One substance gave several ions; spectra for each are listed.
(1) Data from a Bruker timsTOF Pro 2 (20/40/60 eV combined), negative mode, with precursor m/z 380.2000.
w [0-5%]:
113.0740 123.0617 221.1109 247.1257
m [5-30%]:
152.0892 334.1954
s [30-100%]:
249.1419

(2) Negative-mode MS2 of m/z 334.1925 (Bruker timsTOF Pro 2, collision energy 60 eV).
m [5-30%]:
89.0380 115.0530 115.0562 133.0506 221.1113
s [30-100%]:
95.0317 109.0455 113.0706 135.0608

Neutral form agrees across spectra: 335.2018 from 380.2000 as [M+HCOO]-; 335.1998 from 334.1925 as [M-H]-.
Formula: C18H26FN3O2
Fragments: from the [M+HCOO]- precursor, 334.1954 C18H25FN3O2-; 249.1419 C14H18FN2O-; 221.1109 C12H14FN2O-; 152.0892 C9H11FN-; 123.0617 C8H8F-
Smiles: CC(C)NC(=O)N1CCCC1C(=O)NCCCc1cccc(F)c1
